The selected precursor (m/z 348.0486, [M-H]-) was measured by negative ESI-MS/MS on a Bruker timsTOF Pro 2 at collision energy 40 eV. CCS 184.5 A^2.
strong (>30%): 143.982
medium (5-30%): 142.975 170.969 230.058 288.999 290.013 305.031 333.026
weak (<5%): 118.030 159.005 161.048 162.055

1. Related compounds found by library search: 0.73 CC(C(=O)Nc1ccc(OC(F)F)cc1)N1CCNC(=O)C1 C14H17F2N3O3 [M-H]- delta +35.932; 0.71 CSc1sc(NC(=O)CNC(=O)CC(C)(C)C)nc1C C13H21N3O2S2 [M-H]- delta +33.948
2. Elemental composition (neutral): C15H15N3O3S2
3. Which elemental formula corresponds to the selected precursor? C15H14N3O3S2-
4. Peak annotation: 333.026 C14H11N3O3S2-; 170.969 C5H3N2OS2-; 159.005 C5H7N2S2-; 143.982 C4H4N2S2-; 142.975 C4H3N2S2-
5. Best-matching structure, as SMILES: CSc1sc(NC(=O)c2cccc3c2OC(C)C(=O)N3)nc1C
6. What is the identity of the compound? 2-methyl-N-[4-methyl-5-(methylsulfanyl)-1,3-thiazol-2-yl]-3-oxo-3,4-dihydro-2H-1,4-benzoxazine-8-carboxamide
